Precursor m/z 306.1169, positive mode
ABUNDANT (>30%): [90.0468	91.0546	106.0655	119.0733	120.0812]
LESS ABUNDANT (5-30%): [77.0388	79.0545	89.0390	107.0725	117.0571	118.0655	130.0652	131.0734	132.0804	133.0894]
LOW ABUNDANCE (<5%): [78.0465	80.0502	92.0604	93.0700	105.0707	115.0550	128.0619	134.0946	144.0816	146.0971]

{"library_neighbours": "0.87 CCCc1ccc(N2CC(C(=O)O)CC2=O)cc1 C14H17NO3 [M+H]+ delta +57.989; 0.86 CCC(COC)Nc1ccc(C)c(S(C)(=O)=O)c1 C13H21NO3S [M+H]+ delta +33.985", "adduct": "[M+H]+", "neutral_mass": "305.1086", "formula": "C16H19NO3S", "fragments": "120.0812 C8H10N+, 119.0733 C8H9N+, 106.0655 C7H8N+, 91.0546 C7H7+, 90.0468 C7H6+", "diagnostic_ions": "91.0546 = benzyl/tropylium, 77.0388 = phenyl", "smiles": "S(=O)(=O)(Cc1cccc(NCCCO)c1)c1ccccc1", "name": "3-({3-[(benzenesulfonyl)methyl]phenyl}amino)propan-1-ol", "instrument": "Bruker timsTOF Pro 2", "collision_energy": "60 eV", "ccs": "170.9"}
